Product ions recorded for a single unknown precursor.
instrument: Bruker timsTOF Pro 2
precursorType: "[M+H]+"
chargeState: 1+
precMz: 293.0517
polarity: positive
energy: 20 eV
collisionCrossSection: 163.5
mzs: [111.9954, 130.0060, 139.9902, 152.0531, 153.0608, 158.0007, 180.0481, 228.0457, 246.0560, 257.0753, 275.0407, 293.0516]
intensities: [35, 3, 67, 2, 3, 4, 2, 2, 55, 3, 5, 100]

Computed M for [M+H]+: 293.0517 - 1.0073 = 292.0444
Taking C14H13ClN2OS from the 65 candidates at 10 ppm (+2.4 ppm error, RDBE 9).
Annotated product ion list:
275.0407 C14H12ClN2S+, loss of water (H2O)
246.0560 C13H11ClN2O+, loss of CH3S
139.9902 C6H3ClNO+, loss of C8H11NS
111.9954 C5H3ClN+, loss of C9H11NOS
Parts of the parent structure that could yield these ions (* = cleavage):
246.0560 *c1cccc(N(C)C(=O)c2cc(Cl)ccn2)c1
139.9902 *C(=O)c1cc(Cl)ccn1
111.9954 *c1cc(Cl)ccn1
Final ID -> CSc1cccc(N(C)C(=O)c2cc(Cl)ccn2)c1 | C14H13ClN2OS
